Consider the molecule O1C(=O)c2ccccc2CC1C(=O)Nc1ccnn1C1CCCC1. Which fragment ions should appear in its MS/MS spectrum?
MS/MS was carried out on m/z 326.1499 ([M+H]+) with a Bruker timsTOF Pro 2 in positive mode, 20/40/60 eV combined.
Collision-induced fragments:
strong (>30%): 326.151 [C18H20N3O3+] 258.088 [C13H12N3O3+] 240.078 [C13H10N3O2+] 212.083 [C12H10N3O+]
medium (5-30%): 198.067 [C11H8N3O+] 144.045 [C9H6NO+] 119.050 [C8H7O+] 91.055 [C7H7+]
Collision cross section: 176.4
